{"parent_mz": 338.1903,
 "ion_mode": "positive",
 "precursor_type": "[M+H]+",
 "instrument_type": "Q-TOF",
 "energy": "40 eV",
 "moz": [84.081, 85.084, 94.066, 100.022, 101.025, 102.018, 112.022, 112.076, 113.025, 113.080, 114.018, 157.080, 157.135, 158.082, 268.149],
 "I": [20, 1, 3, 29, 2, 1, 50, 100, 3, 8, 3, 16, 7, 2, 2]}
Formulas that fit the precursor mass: C10H27N9S2 (-0.2 ppm), C17H27N3O2S (+1.9 ppm), C16H32ClNO2S (-3.6 ppm), C17H24FN3O3 (+8.5 ppm), C12H25F2N7S (-8.9 ppm); 29 CHNOPSFCl formulas within 10 ppm. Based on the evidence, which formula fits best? C17H27N3O2S. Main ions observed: 112.076 C6H10NO+; 112.022 C5H6NS+; 100.022 C4H6NS+. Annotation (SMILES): CCN(CCc1nccs1)C(=O)C1CCN(C(=O)C(C)C)CC1.
